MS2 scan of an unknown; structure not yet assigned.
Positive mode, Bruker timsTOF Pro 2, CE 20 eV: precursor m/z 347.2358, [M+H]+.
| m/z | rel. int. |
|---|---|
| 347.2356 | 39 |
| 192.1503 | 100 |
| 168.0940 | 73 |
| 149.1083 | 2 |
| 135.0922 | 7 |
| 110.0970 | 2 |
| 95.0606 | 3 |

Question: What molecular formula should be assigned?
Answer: C18H27FN6
Question: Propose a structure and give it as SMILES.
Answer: CCc1ncnc(N(C)CC2CCCN(C)C2c2cnn(C)c2)c1F
